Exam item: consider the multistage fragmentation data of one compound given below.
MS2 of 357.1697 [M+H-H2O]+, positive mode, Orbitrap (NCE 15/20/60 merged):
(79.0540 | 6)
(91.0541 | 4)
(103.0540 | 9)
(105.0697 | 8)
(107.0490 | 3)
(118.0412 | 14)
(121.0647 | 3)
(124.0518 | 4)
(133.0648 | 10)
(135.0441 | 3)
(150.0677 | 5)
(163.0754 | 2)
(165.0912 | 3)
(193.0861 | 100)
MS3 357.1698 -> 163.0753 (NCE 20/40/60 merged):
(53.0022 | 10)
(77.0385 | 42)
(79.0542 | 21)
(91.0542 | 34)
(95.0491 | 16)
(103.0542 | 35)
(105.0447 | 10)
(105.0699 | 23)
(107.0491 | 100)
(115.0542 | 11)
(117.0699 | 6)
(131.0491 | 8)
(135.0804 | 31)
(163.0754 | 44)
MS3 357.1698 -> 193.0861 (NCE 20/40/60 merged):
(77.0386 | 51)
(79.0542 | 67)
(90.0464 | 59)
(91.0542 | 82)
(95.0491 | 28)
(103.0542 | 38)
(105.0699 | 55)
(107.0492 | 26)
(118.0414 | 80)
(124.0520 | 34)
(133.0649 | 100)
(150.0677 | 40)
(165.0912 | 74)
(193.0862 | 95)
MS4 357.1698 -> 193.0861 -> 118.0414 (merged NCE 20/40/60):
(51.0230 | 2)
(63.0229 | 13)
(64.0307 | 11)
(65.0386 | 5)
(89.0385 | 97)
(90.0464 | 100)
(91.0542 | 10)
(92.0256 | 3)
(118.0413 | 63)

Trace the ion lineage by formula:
C21H25O5+ -(C11H14O3)-> C10H11O2+
C21H25O5+ -(C10H12O2)-> C11H13O3+ -(C3H7O2)-> C8H6O+
Formula: C21H26O6
Class: Lignans, neolignans and related compounds
Np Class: Shikimates and Phenylpropanoids / Lignans
Name: Myrislignan
Smiles: C=CCc1cc(OC)c(OC(C)C(O)c2ccc(O)c(OC)c2)c(OC)c1
